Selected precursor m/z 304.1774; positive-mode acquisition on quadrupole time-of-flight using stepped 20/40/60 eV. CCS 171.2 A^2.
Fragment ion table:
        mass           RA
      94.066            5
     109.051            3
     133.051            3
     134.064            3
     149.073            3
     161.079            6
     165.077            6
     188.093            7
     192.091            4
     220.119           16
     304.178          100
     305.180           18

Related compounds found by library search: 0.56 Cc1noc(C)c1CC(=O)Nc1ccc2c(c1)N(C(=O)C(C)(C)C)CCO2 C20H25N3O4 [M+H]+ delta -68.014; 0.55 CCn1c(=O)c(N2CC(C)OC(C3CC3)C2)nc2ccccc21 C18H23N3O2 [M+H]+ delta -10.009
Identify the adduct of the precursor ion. [M+H]+
Formulas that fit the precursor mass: C7H23ClFN9O (+1.0 ppm), C15H21N5O2 (+2.0 ppm), C13H26N3O3P (-3.5 ppm), C10H19F2N9 (-10.0 ppm); 14 CHNOPSFCl formulas within 10 ppm
Formula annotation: C15H21N5O2
Report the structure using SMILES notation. COCc1cc(N(CC2CCOC2)C2CC2)n2ncnc2n1
Chemical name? N-cyclopropyl-5-(methoxymethyl)-N-[(oxolan-3-yl)methyl]-[1,2,4]triazolo[1,5-a]pyrimidin-7-amine
